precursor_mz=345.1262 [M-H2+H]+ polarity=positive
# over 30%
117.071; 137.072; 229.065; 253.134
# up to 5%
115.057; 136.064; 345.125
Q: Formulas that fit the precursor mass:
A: C18H22N2O3S (-1.6 ppm), C12H25Cl2FN4O2 (+2.1 ppm), C11H25ClFN4O3P (+2.6 ppm), C20H23ClO3 (+2.9 ppm), C15H23FN2O4S (-4.9 ppm); 80 CHNOPSFCl formulas within 10 ppm
Q: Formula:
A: C18H22N2O3S
Q: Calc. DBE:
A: 9
Q: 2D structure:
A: CCS(=O)(=O)Nc1ccc(NC2CCc3ccccc32)cc1OC
Q: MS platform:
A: Bruker timsTOF Pro 2
Q: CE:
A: 20 eV
Q: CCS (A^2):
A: 188.1
